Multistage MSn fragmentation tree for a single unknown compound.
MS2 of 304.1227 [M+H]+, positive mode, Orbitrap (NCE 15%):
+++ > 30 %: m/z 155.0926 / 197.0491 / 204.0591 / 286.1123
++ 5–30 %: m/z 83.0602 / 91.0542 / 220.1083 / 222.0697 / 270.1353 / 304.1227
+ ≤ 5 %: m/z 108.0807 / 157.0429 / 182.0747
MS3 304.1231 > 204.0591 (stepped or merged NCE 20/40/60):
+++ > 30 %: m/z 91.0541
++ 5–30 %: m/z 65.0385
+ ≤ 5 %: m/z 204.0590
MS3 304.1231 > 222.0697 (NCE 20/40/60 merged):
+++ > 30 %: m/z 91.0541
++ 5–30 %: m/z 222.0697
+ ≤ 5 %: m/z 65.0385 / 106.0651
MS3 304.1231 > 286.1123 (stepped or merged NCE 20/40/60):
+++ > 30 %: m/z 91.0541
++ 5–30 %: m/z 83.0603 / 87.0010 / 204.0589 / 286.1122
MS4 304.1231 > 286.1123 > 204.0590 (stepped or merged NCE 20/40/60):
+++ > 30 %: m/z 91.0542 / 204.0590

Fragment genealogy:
C14H18N5OS+ -(C4H8N2O)-> C10H10N3S+
C14H18N5OS+ -(C4H6N2)-> C10H12N3OS+
C14H18N5OS+ -(H2O)-> C14H16N5S+ -(C4H6N2)-> C10H10N3S+
Candidate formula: C14H17N5OS
Structure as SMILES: c1cc(C)nn1CC(=O)NNC(=S)NCc1ccccc1
